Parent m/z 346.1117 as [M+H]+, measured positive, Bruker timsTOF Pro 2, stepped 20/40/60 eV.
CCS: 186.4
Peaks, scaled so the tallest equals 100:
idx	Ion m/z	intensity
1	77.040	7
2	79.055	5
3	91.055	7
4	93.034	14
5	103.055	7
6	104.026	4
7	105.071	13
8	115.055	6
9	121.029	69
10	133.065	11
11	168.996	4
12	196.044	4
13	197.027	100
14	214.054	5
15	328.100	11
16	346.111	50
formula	C18H19NO4S
smiles	C(=O)(NC1(c2ccccc2)COC1)c1ccc(S(=O)(=O)CC)cc1
